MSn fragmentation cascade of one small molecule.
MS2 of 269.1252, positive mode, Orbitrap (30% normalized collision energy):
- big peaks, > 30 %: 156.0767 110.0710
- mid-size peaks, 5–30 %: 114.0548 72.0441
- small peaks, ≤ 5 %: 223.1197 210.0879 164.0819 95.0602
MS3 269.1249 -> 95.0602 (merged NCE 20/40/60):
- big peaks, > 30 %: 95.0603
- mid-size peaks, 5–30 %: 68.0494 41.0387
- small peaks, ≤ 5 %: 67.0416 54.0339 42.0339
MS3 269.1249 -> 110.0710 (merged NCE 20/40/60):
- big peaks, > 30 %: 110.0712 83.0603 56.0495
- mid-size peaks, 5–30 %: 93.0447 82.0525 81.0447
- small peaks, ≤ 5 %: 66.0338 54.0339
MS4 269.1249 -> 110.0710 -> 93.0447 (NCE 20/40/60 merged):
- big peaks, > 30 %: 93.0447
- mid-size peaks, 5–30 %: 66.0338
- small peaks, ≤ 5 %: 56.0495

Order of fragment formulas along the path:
C11H17N4O4+ -(C6H10N2O4)-> C5H7N2+
C11H17N4O4+ -(C6H9NO4)-> C5H8N3+ -(H3N)-> C5H5N2+
1. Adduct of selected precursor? [M+H]+
2. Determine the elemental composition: C11H16N4O4
3. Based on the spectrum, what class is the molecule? Peptidomimetics / Hybrid peptides
4. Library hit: Acetylcarnosine
5. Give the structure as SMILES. CC(=O)NCCC(=O)NC(Cc1cnc[nH]1)C(=O)O
